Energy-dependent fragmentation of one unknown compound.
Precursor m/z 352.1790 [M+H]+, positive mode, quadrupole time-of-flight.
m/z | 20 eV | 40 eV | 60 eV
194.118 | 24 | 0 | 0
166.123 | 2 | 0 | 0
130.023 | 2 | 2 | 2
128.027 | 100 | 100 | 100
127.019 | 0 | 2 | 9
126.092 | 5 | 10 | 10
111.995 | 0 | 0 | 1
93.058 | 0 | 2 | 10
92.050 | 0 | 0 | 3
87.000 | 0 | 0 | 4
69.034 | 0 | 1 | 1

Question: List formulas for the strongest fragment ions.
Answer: 194.118 C11H16NO2+; 128.027 C6H7ClN+; 126.092 C7H12NO+
Question: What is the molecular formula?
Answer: C18H26ClN3O2
Question: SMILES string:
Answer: N(C(=O)C1CC1)C1CCC(C(=O)N(C)Cc2cc(Cl)cn2C)CC1
Question: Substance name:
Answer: N-[(4-chloro-1-methyl-1H-pyrrol-2-yl)methyl]-4-cyclopropaneamido-N-methylcyclohexane-1-carboxamide
